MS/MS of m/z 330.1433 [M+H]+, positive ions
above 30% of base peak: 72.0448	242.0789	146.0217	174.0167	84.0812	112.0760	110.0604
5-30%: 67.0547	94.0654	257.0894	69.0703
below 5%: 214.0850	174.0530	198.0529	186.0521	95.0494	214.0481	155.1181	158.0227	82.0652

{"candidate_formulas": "C15H18F3N3O2 (+2.8 ppm), C9H20FN5O7 (+4.1 ppm), C12H22F3N3O2S (-7.5 ppm); 48 CHNOPSFCl formulas within 10 ppm", "formula": "C15H18F3N3O2", "precursor_ion": "C15H19F3N3O2+", "fragments": "242.0789 C12H11F3NO+; 174.0167 C7H3F3NO+; 146.0217 C6H3F3N+; 84.0812 C5H10N+; 72.0448 C3H6NO+", "rdbe": "7", "smiles": "CN(C)C(=O)N1CCC(C(=O)Nc2cc(F)c(F)cc2F)CC1", "instrument": "Bruker timsTOF Pro 2", "collision_energy": "40 eV", "ccs": "173.0"}
